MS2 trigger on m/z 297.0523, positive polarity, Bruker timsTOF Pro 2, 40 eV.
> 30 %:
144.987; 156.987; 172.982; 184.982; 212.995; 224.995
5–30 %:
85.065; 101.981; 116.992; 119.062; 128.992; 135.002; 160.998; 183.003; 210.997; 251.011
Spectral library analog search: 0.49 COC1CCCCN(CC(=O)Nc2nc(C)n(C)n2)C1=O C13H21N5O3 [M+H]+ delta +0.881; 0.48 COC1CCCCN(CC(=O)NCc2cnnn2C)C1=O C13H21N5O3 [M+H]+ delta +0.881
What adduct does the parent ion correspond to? [M+H]+
Candidate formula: C10H11F3N2O3S
Can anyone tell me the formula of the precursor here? C10H12F3N2O3S+
Annotated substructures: carboxylic acid; thiazole; trifluoromethyl
Resolved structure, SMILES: C1CCC(CNc2nc(C(F)(F)F)c(C(=O)O)s2)O1
